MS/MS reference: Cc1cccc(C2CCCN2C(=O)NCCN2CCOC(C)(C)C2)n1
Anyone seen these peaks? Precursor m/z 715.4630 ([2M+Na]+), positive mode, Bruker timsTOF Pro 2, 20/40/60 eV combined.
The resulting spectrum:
> 30 %: 369.2260 | 5–30 %: 185.1059, 185.1088 | ≤ 5 %: 99.0431
